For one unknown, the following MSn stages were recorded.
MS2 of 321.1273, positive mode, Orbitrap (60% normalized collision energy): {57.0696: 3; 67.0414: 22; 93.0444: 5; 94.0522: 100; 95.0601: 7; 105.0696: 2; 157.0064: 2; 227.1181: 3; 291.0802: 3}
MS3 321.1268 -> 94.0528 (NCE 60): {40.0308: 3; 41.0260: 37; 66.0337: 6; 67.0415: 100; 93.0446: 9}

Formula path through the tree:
C16H21N2O3S+ -(C11H15O3S)-> C5H6N2+
Adduct:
[M+H]+
Candidate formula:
C16H20N2O3S
Identify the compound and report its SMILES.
COc1ccc(C(C)(C)C)cc1S(=O)(=O)Nc1cccnc1
